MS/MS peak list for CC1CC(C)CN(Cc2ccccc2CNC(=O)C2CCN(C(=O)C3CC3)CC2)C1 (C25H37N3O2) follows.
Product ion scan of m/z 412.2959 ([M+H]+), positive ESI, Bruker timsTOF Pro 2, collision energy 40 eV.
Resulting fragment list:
(112.0760, 100) = C6H10NO+ | (231.1496, 96) = C14H19N2O+ | (412.2966, 58) = C25H38N3O2+ | (120.0812, 43) = C8H10N+ | (105.0703, 33) = C8H9+ | (216.1751, 24) = C15H22N+ | (152.1074, 23) = C9H14NO+ | (299.1760, 21) = C18H23N2O2+ | (121.0652, 18) = C8H9O+ | (180.1024, 17) = C10H14NO2+ | (179.1183, 17) = C10H15N2O+ | (84.0807, 14) = C5H10N+ | (214.1229, 13) = C14H16NO+ | (82.0653, 12) = C5H8N+ | (114.1280, 12) = C7H16N+ | (93.0703, 12) = C7H9+
Ion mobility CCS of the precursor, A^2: 200.7
